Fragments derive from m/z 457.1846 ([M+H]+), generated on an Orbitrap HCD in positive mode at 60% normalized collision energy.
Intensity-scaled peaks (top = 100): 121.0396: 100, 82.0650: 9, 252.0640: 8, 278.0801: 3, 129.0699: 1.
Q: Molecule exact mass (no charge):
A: 456.1773
Q: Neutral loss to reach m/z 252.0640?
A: C11H15N3O
Q: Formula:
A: C24H23F3N4O2
Q: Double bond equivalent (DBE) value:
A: 14
Q: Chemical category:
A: Benzylpiperidines
Q: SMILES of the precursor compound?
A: O=C(Nc1cccnc1)N1CCC(Cc2cccc(Oc3ccc(C(F)(F)F)cn3)c2)CC1
